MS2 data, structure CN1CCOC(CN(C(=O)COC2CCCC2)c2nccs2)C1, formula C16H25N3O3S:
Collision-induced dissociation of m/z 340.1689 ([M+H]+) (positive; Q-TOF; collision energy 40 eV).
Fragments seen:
69.071	9	C5H9+
72.081	11	C4H10N+
86.006	6	C3H4NS+
100.076	6	C5H10NO+
112.077	51	C6H10NO+
113.018	6	C4H5N2S+
114.092	67	C6H12NO+
127.033	11	C5H7N2S+
139.033	22	C6H7N2S+
155.028	22	C6H7N2OS+
157.044	16	C6H9N2OS+
214.101	100	C9H16N3OS+
216.100	7
272.106	6	C11H18N3O3S+
CCS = 176.1
